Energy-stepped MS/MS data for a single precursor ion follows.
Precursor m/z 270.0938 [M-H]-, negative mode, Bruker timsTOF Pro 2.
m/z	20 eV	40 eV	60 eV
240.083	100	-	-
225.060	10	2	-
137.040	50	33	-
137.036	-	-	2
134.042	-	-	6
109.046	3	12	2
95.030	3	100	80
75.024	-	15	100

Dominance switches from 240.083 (C15H11FNO-) to 75.024 (C6H3-) across the collision energy range.
Fragments	240.083 C15H11FNO-; 95.030 C6H4F-; 75.024 C6H3-
Formula	C16H14FNO2
Smiles	O=C(NC1(c2ccccc2)COC1)c1cccc(F)c1
